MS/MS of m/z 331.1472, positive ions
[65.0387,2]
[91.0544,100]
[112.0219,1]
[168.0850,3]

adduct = [M+H]+
neutral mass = 330.1402
candidate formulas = C17H24ClFO3 (+0.4 ppm), C18H22N2O2S (-0.8 ppm), C13H25F2O5P (-2.6 ppm), C13H22F4N2OS (+3.1 ppm); 27 CHNOPSFCl formulas within 5 ppm
formula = C18H22N2O2S
precursor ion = C18H23N2O2S+
diagnostic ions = 91.0544 = benzyl/tropylium
smiles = O=C(NCc1nc(C2CCCCC2)cs1)OCc1ccccc1
instrument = Orbitrap ID-X
collision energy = NCE 60
